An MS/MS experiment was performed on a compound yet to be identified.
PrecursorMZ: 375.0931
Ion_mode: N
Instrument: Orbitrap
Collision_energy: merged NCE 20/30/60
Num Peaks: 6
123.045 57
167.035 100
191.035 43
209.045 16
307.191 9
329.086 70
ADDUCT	[M+HCOO]-
FORMULA	C14H18O9
CLASS	Carbohydrates and carbohydrate conjugates
NAME	Phloracetophenone 4'-O-glucoside
SMILES	CC(=O)c1c(O)cc(OC2OC(CO)C(O)C(O)C2O)cc1O
